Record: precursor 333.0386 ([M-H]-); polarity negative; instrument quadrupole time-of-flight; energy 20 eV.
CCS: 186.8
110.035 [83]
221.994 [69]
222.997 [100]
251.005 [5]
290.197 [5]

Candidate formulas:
C18H5F3N4 (-2.3 ppm), C13H11FN6S2 (-3.6 ppm), C12H10ClF3N4O2 (+4.3 ppm), C20H6N4O2 (-9.6 ppm); 114 CHNOPSFCl formulas within 10 ppm
Composition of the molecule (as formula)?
C12H10ClF3N4O2
SMILES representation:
Nc1nnc(CCNC(=O)c2cc(Cl)cc(C(F)(F)F)c2)o1
